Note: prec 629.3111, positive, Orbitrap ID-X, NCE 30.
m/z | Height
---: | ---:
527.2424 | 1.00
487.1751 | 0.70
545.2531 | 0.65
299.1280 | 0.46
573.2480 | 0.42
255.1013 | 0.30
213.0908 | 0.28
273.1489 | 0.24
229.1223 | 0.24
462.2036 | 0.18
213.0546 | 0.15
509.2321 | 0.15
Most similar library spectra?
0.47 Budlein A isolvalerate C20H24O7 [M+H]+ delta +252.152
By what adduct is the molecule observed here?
[M+H]+
Formula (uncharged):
C38H44O8
Label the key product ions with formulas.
573.2480 C34H37O8+; 545.2531 C33H37O7+; 527.2424 C33H35O6+; 487.1751 C29H27O7+; 299.1280 C18H19O4+; 273.1489 C17H21O3+; 255.1013 C16H15O3+; 213.0908 C14H13O2+
Which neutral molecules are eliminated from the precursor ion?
C4H8 (butene) to 573.2480
Name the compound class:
Organoheterocyclic compounds > Benzopyrans
Natural-product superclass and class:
Terpenoids; Meroterpenoids
Structural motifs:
carboxylic acid; ketone; phenol; benzene ring; prenyl
So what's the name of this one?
Gambogellic Acid
SMILES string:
O=C(O)C(C)=CCC12OC(C)(C)C3CC(C=C4C(=O)c5c(O)c6c(c(CC=C(C)C)c5OC431)OC1(C)CCC(C(=C)C)C6C1)C2=O
Which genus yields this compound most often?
Garcinia
